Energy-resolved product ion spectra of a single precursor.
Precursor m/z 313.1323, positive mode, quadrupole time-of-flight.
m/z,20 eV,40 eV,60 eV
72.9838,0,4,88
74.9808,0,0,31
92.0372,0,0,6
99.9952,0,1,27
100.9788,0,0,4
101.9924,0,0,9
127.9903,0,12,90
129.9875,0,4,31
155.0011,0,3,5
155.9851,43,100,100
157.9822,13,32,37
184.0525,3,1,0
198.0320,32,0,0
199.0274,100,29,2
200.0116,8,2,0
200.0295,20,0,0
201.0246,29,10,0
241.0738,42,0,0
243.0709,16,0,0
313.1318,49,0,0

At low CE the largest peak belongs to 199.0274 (C8H8ClN2O2+); by high CE, 155.9851 (C6H3ClNO2+) is largest.
{"adduct": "[M+H]+", "formula": "C15H21ClN2O3", "smiles": "CC(C)Oc1ncc(C(=O)N2CCOCC2(C)C)cc1Cl"}
